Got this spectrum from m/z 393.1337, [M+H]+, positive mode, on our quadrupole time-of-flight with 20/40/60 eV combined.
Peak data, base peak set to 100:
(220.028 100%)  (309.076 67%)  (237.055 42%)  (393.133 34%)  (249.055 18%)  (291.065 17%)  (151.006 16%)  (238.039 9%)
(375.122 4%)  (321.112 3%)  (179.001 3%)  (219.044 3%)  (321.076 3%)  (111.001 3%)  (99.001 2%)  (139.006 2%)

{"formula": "C18H21ClN4O4", "groups": "carboxylic acid; amide; benzene ring; aryl chloride", "smiles": "Cc1nc(C(=O)N(CCC(=O)O)C2CCOCC2)nn1-c1ccccc1Cl"}
